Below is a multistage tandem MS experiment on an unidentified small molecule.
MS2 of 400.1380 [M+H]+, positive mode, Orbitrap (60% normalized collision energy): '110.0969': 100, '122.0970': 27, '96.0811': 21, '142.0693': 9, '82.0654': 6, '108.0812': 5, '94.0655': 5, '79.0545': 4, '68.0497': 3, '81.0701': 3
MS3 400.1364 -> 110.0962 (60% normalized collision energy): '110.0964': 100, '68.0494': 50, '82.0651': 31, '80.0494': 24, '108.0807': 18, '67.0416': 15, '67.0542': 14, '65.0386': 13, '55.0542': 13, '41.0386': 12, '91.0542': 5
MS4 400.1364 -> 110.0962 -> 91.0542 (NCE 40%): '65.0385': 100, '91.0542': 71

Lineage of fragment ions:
C17H26N3O4S2+ -(C10H14N2O4S2)-> C7H12N+ -(H5N)-> C7H7+
Which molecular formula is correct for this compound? C17H25N3O4S2. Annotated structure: CCNS(=O)(=O)c1ccc(C(=O)N=S2(=O)CCCC3(CCCN3)C2)cc1.
